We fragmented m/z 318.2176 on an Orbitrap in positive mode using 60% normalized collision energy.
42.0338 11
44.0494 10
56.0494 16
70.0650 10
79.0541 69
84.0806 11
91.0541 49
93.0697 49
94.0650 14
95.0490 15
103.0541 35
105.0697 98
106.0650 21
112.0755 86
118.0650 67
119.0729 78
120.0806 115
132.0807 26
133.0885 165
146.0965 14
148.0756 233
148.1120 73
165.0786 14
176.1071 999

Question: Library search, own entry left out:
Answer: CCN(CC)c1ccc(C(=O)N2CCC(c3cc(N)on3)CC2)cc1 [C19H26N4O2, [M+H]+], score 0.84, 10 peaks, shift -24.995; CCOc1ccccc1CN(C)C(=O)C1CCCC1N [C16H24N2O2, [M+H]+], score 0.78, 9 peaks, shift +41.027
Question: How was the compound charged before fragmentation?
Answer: [M+H]+
Question: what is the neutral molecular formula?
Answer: C18H27N3O2
Question: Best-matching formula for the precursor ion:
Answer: C18H28N3O2+
Question: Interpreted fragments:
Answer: 176.1071 C11H14NO+, 148.1120 C10H14N+, 148.0756 C9H10NO+, 133.0885 C9H11N+, 120.0806 C8H10N+, 119.0729 C8H9N+, 112.0755 C6H10NO+, 105.0697 C8H9+
Question: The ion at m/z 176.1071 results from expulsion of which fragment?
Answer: C7H14N2O
Question: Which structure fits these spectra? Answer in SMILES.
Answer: CCN(CC)c1ccc(C(=O)N2CCN3CCOCC3C2)cc1
